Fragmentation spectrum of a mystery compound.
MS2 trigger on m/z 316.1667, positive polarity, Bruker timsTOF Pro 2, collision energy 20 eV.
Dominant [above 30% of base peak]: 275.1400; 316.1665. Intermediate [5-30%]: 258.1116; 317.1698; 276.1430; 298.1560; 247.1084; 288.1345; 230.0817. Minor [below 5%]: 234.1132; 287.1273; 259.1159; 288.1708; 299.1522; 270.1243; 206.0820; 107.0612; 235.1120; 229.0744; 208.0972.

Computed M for [M+H]+: 316.1667 - 1.0073 = 315.1594
Even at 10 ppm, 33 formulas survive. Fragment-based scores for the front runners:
C9H23ClFN7O2 +2.7 ppm, 66%
C8H23FN7O3P +3.2 ppm, 70%
C17H21N3O3 +3.6 ppm, 69%
C14H25ClF3NO +5.5 ppm, 63%
C9H25N5O5S +5.7 ppm, 66%
Coverage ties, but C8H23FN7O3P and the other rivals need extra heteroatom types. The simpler C17H21N3O3 is right (+3.6 ppm; RDBE 9).
Peak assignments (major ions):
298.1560 C17H20N3O2+, loss of water (H2O)
288.1708 C16H22N3O2+, loss of carbon monoxide (CO)
288.1345 C15H18N3O3+, loss of ethylene (C2H4)
287.1273 C15H17N3O3+, loss of C2H5
Pretty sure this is N-(3,5-diethoxyphenyl)-2,6-dimethylpyrimidine-4-carboxamide, C17H21N3O3, SMILES CCOc1cc(NC(=O)c2cc(C)nc(C)n2)cc(OCC)c1.
